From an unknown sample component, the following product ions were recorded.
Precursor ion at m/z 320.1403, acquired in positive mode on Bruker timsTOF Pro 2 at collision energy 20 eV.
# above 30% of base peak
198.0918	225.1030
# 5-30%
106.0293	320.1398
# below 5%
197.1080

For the [M+H]+ case the neutral comes to 320.1403 - 1.0073 = 319.1330 Da.
Formula: C19H17N3O2, +3.0 ppm, RDBE 13 (one of 44 candidates at 10 ppm).
Explaining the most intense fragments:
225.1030 C14H13N2O+, loss of C5H5NO
198.0918 C13H12NO+, loss of C6H6N2O
197.1080 C13H13N2+, loss of C6H5NO2
106.0293 C6H4NO+, loss of C13H14N2O
These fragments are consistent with N-[2-(2-oxo-1,2-dihydropyridin-1-yl)-1-phenylethyl]pyridine-4-carboxamide, C19H17N3O2 (O=C(NC(Cn1ccccc1=O)c1ccccc1)c1ccncc1).
